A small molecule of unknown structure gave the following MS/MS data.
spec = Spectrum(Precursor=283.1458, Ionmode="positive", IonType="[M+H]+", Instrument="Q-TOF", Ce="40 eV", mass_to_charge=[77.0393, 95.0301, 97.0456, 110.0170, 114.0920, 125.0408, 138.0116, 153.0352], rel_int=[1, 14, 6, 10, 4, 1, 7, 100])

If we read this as [M+H]+, the neutral should be 283.1458 - 1.0073 = 282.1385 Da.
10 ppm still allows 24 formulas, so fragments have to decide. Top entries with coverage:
C7H19FN8OS -0.5 ppm, 85%
C14H19FN2O3 +2.0 ppm, 100%
C9H20ClFN6O +5.0 ppm, 86%
C17H18N2O2 +6.0 ppm, 86%
C7H16F2N8O2 +7.4 ppm, 100%
On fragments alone C14H19FN2O3 and C7H16F2N8O2 are a draw. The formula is C14H19FN2O3 (+2.0 ppm, RDBE 6).
Assign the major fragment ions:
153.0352 C8H6FO2+, loss of C6H14N2O
138.0116 C7H3FO2+, loss of C7H17N2O
110.0170 C6H3FO+, loss of C8H17N2O2
97.0456 C6H6F+, loss of C8H14N2O3
95.0301 C6H4F+, loss of C8H16N2O3
The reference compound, COc1ccc(F)cc1C(=O)NCC1CN(C)CCO1, has the formula C14H19FN2O3.
